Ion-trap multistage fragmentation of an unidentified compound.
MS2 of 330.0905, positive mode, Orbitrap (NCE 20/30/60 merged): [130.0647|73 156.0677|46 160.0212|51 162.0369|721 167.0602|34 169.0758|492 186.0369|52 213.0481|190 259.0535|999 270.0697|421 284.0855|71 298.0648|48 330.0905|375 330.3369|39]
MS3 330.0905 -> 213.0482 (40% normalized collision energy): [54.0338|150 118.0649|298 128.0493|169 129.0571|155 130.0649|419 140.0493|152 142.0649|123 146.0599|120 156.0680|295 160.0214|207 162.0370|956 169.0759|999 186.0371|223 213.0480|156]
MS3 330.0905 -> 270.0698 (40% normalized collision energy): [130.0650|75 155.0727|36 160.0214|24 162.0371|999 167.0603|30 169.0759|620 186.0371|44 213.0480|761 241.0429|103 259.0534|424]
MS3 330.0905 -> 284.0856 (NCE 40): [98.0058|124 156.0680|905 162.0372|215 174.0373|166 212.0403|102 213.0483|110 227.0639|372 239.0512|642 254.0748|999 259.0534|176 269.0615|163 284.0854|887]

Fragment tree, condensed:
C16H16N3O3S+ -(C4H7NO3)-> C12H9N2S+
C16H16N3O3S+ -(C2H4O2)-> C14H12N3OS+
C16H16N3O3S+ -(CH2O2)-> C15H14N3OS+
Q: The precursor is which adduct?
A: [M+H]+
Q: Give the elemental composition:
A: C16H15N3O3S
Q: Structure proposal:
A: COC(=O)CNC(=O)c1csc(-c2cc3ccccc3n2C)n1
